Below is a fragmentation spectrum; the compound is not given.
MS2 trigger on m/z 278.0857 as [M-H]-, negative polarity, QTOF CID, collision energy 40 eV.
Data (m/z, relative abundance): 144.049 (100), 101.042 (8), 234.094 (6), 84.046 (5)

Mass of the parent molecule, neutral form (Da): 279.0929. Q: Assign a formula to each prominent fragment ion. 234.094 C13H16NOS-; 144.049 C6H10NOS-; 101.042 C5H9S-; 84.046 C4H6NO-. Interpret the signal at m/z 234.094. C13H16NOS-. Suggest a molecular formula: C14H17NO3S. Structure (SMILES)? C1CC(C(=O)NCc2ccc(C(=O)O)cc2)CCS1.
